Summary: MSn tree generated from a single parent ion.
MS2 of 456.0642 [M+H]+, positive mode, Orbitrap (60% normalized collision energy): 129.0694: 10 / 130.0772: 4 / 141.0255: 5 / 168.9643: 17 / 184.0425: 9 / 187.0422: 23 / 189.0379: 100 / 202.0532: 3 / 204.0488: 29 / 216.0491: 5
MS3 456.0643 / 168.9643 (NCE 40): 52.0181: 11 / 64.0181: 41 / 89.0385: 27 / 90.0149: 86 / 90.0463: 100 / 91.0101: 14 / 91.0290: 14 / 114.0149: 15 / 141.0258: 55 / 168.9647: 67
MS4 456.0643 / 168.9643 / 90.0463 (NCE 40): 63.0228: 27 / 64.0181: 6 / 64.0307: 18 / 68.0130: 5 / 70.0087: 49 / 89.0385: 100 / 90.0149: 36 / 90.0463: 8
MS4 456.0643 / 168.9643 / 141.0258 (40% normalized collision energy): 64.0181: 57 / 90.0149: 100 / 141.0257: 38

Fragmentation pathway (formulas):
C18H18BrF3N5O+, minus C11H12F3N5O gives C7H6Br+
{"formula": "C18H17BrF3N5O", "smiles": "FC(F)(F)c1nnc2ccc(NCC3(c4cccc(Br)c4)CCOCC3)nn12"}
